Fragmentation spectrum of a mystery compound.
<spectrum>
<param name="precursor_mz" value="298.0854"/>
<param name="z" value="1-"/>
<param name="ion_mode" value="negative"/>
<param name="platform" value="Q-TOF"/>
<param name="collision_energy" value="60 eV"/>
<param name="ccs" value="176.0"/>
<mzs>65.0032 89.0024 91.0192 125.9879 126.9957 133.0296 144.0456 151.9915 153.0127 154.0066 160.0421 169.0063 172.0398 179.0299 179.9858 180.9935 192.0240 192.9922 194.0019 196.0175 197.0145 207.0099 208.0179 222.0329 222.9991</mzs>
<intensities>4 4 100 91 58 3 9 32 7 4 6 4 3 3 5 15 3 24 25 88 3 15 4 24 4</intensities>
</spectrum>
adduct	[M-H]-
neutral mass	299.0924
precursor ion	C14H17ClNO4-
formula	C14H18ClNO4
rdbe	6
groups	amide, phenol, methoxy, benzene ring, aryl chloride
smiles	COCC(NC(=O)c1ccc(Cl)c(O)c1)C1CCCO1
